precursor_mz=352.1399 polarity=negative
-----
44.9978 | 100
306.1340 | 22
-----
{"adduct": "[M+HCOO]-", "formula": "C16H21NO5", "fragments": "306.1340 C16H20NO5-, 44.9978 CHO2-", "groups": "amide, alcohol, benzene ring", "name": "N-((1-(2-hydroxyethoxy)cyclopentyl)methyl)benzo[d][1,3]dioxole-5-carboxamide", "smiles": "O=C(NCC1(OCCO)CCCC1)c1ccc2c(c1)OCO2", "instrument": "Orbitrap ID-X", "collision_energy": "merged NCE 15/20/60"}
